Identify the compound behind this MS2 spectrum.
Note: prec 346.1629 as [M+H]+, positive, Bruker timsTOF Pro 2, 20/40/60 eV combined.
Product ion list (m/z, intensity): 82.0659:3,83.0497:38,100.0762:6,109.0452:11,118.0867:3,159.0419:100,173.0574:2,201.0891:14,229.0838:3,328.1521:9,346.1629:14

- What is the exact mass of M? 345.1552
- Top-ranked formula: C17H22F3NO3
- Functional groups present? amide; alcohol; benzene ring; trifluoromethyl
- SMILES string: O1CCC(O)(CNC(=O)C(CC)Cc2ccc(C(F)(F)F)cc2)C1
